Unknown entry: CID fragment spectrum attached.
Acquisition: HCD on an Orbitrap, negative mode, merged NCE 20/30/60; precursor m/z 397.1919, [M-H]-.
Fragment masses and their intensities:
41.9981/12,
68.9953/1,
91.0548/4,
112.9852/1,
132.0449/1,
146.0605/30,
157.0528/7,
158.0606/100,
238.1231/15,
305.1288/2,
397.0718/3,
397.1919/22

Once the [M-H]- adduct is accounted for, M = 397.1919 + 1.0073 = 398.1992 Da.
Entry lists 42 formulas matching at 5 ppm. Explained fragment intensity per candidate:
C16H24F2N8O2 +0.4 ppm, 99%
C26H26N2O2 -0.6 ppm, 99%
C23H27FN2O3 -3.5 ppm, 99%
Parsimony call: C26H26N2O2 (-0.6 ppm, RDBE 15) beats C16H24F2N8O2, which covers the fragments equally but needs more heteroatom kinds.
The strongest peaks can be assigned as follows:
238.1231 C16H16NO-, loss of C10H9NO
158.0606 C10H8NO-, loss of C16H17NO
157.0528 C10H7NO-, loss of C16H18NO
146.0605 C9H8NO-, loss of C17H17NO
91.0548 C7H7-, loss of C19H18N2O2
41.9981 CNO-, loss of C25H25NO; cyanate
Substructure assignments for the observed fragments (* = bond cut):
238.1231 *NC(=O)C(Cc1ccccc1)Cc1ccccc1
158.0606 *C(C)c1ccc2c(c1)CC(=O)N2
The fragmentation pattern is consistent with CC(NC(=O)C(Cc1ccccc1)Cc1ccccc1)c1ccc2c(c1)CC(=O)N2, formula C26H26N2O2.
